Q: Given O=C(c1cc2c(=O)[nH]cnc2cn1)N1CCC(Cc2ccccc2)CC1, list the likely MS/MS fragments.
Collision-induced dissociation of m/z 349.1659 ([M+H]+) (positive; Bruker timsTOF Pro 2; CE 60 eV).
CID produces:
76.019;45,
91.029;37,
103.029;45,
118.040;145 <C6H4N3+>,
119.025;55,
146.035;1000 <C7H4N3O+>,
164.046;71
Collision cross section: 188.0
